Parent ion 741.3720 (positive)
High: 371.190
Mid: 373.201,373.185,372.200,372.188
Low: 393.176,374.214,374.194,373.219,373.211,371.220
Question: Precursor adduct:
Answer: [2M+H]+
Question: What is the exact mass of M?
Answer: 370.1827
Question: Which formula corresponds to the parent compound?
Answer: C20H26N4OS
Question: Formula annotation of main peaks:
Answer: 371.190 C20H27N4OS+
Question: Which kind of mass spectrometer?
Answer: Bruker timsTOF Pro 2
Question: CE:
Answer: 20 eV
Question: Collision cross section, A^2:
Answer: 264.6
